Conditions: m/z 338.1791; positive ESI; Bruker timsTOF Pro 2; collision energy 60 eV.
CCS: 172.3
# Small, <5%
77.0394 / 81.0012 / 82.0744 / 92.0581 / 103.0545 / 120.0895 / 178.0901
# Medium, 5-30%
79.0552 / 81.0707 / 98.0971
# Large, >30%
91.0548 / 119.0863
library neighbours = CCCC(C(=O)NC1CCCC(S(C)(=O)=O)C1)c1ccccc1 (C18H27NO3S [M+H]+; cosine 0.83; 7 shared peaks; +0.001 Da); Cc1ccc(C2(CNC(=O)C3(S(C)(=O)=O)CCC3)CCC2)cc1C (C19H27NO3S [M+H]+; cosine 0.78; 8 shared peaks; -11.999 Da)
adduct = [M+H]+
neutral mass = 337.1712
formula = C18H27NO3S
fragments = 119.0863 C9H11+, 81.0707 C6H9+, 79.0552 C6H7+
smiles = CC(C)(CC(=O)NC1CCCCC1S(C)(=O)=O)c1ccccc1
